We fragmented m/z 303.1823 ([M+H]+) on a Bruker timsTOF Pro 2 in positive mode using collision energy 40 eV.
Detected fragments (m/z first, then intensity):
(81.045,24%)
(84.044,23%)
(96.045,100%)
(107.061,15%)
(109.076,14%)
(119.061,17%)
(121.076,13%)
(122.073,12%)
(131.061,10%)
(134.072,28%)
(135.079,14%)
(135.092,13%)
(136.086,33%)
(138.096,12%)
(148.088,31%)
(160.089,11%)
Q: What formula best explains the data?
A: C16H22N4O2
Q: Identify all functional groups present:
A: secondary amine, pyrazole
Q: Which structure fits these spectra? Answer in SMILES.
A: Cc1cnc(CNC2CCOC2c2ccnn2CC2CC2)o1
